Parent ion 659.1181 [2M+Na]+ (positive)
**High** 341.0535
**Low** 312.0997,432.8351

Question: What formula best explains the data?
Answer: C13H13F3N2O2S
Question: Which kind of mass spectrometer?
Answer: Bruker timsTOF Pro 2
Question: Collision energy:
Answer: 60 eV
Question: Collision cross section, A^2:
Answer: 231.6
